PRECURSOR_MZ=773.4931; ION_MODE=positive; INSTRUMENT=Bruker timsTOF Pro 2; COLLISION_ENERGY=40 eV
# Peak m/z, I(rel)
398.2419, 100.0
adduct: [2M+Na]+
formula: C21H33N3O3
fragments: 398.2419 C21H33N3NaO3+
